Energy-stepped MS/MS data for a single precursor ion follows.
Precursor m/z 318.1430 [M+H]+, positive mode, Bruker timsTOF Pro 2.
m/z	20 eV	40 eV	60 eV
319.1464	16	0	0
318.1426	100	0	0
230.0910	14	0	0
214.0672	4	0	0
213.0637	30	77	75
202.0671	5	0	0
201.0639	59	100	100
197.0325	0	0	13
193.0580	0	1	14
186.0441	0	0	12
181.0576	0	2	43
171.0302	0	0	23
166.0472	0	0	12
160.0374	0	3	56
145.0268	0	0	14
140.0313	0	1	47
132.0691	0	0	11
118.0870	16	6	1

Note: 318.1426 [C14H19F3N3O2+] is the top peak at low CE, replaced by 201.0639 [C9H8F3N2+] once the energy is high.
Which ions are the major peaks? 230.0910 C10H11F3N3+; 213.0637 C10H8F3N2+; 201.0639 C9H8F3N2+; 197.0325 C9H4F3N2+; 181.0576 C9H7F2N2+; 118.0870 C5H12NO2+
So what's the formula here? C14H18F3N3O2
Give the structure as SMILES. Cn1c(CNC(C)(CO)CO)nc2cc(C(F)(F)F)ccc21
